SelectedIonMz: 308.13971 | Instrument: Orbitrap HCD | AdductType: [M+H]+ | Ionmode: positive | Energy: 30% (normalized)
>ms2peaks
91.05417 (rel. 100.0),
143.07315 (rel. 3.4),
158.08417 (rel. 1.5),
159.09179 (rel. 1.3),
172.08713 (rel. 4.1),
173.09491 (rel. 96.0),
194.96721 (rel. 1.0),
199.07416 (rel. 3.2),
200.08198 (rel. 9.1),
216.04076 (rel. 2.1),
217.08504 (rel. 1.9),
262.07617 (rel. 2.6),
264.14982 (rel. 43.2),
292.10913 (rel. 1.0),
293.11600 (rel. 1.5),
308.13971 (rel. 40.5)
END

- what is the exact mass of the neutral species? 307.1321
- Formula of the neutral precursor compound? C18H17N3O2
- Ring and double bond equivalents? 12
- SMILES: C(OC(=O)NNc1cc(C)nc2ccccc12)c1ccccc1
